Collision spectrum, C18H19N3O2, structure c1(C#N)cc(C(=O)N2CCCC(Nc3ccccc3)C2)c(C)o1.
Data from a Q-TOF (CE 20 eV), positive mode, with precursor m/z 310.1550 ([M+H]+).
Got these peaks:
S (>30%) | 217.0977
M (5-30%) | 84.0809 134.0239 310.1556
Collision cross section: 177.7
